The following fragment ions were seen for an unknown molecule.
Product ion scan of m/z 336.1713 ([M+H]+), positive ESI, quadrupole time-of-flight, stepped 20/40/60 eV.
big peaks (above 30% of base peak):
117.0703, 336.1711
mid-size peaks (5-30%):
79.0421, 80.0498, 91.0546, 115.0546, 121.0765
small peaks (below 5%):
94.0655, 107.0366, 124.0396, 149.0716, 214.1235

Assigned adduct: [M+H]+. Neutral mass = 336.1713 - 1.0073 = 335.1640 Da.
36 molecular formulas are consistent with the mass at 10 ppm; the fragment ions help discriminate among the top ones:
C17H22FN3O3 -1.5 ppm, 100%
C20H21N3O2 +1.9 ppm, 100%
C13H18FN9O +6.5 ppm, 98%
C17H25N3O2S -8.1 ppm, 100%
Tied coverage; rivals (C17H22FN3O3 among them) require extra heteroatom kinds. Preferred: C20H21N3O2, +1.9 ppm, RDBE 12.
Main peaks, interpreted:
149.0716 C8H9N2O+, loss of C12H13NO
121.0765 C7H9N2+, loss of C13H13NO2
117.0703 C9H9+, loss of C11H13N3O2
115.0546 C9H7+, loss of C11H15N3O2
107.0366 C6H5NO+, loss of C14H17N2O
94.0655 C6H8N+, loss of C14H14N2O2
91.0546 C7H7+, loss of C13H15N3O2
80.0498 C5H6N+, loss of C15H16N2O2
79.0421 C5H5N+, loss of C15H17N2O2
Each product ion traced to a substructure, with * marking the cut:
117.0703 *C1(c2ccccc2)CC1
115.0546 *C1(c2ccccc2)CC1
107.0366 *C(=O)c1ccncc1
80.0498 *c1ccncc1
Compound: O=C(c1ccncc1)N1CCN(C(=O)C2(c3ccccc3)CC2)CC1; Formula: C20H21N3O2
